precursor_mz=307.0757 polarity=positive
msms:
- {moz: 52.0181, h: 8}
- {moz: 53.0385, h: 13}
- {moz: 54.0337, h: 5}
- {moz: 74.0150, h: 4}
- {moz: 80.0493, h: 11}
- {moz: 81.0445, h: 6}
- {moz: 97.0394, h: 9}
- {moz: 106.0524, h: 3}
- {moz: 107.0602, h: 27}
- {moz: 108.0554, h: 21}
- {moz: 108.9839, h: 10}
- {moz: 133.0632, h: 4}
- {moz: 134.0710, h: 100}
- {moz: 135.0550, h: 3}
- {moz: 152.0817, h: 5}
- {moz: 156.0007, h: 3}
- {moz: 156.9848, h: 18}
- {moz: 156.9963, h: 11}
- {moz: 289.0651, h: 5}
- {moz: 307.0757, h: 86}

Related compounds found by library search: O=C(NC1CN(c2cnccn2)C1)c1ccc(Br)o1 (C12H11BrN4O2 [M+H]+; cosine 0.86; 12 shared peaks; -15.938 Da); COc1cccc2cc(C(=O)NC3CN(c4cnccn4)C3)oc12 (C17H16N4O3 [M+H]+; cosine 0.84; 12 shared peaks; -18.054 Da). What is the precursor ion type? [M+H]+. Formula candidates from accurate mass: C8H20Cl2N4O2S (+0.1 ppm), C14H12ClFN4O (+0.2 ppm), C10H21F2O2PS2 (-1.4 ppm), C16H16Cl2N2 (-2.1 ppm); 35 CHNOPSFCl formulas within 5 ppm. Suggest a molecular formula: C14H12ClFN4O. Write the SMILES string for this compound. O=C(NC1CN(c2cnccn2)C1)c1cc(F)cc(Cl)c1. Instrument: Orbitrap ID-X, MSn scans merged into one pseudo-MS2. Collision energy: merged NCE 20/30/40/45/60.
